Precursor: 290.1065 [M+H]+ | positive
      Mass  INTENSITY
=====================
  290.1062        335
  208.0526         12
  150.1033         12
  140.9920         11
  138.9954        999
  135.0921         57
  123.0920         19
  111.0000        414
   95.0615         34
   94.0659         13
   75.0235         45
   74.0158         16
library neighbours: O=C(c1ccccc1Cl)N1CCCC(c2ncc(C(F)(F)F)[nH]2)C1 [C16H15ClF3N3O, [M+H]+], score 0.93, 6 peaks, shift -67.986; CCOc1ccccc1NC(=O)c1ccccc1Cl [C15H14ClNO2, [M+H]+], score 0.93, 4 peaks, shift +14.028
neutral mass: 289.0982
formula: C15H16ClN3O
fragments: 138.9954 C7H4ClO+, 135.0921 C8H11N2+, 111.0000 C6H4Cl+
smiles: Cn1cc(C2CCN(C(=O)c3ccc(Cl)cc3)C2)cn1
name: 4-[1-(4-chlorobenzoyl)pyrrolidin-3-yl]-1-methyl-1H-pyrazole
instrument: Bruker timsTOF Pro 2
collision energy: stepped 20/40/60 eV
